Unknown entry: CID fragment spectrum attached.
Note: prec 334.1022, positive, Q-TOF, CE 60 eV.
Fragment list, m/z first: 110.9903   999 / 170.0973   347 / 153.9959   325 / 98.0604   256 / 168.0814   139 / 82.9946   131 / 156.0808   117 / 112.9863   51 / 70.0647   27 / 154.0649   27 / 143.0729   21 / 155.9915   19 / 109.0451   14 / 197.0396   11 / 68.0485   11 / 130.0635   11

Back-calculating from [M+H]+, 334.1022 - 1.0073 yields a neutral mass of 333.0949 Da.
Accurate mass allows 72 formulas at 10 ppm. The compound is C16H16FN3O2S (+0.6 ppm, 10 rings plus double bonds).
Assigned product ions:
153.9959 C6H4NO2S+, loss of C10H13FN2
110.9903 C5H3OS+, loss of C11H14FN3O
98.0604 C5H8NO+, loss of C11H9FN2OS
82.9946 C4H3S+, loss of C12H14FN3O2
The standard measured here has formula C16H16FN3O2S and structure NC(=O)c1ccc(C(=O)N2CCNCC2c2cccc(F)c2)s1.
